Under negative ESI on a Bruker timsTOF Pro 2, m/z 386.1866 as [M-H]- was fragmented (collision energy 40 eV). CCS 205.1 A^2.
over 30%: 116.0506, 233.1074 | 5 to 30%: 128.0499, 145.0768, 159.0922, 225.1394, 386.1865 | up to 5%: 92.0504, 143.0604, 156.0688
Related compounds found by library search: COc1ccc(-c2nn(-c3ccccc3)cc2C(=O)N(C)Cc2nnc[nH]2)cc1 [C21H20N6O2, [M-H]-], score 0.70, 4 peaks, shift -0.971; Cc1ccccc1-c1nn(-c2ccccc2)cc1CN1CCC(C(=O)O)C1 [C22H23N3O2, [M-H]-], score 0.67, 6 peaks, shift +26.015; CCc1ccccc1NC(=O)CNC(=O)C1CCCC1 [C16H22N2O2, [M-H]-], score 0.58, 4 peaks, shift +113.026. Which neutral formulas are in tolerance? C24H25N3O2 (-2.1 ppm), C18H33ClF3NS (-9.2 ppm), C16H29ClF3N3O2 (+9.9 ppm); 71 CHNOPSFCl formulas within 10 ppm. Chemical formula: C24H25N3O2. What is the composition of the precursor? C24H24N3O2-. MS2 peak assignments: 233.1074 C16H13N2-; 159.0922 C10H11N2-; 145.0768 C9H9N2-; 128.0499 C9H6N-; 116.0506 C8H6N-. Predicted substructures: carboxylic acid; secondary amine; benzene ring; pyrazole. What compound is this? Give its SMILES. Cc1ccc(-c2nn(-c3ccccc3)cc2CNC2CC3(C2)CC3C(=O)O)cc1.
